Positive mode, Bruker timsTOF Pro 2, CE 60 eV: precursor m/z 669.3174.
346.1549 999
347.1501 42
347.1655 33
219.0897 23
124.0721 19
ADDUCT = [2M+Na]+
FORMULA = C16H22FN3O3
RDBE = 7
SMILES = N(CCNC(=O)NCC1CCCO1)C(=O)Cc1ccc(F)cc1
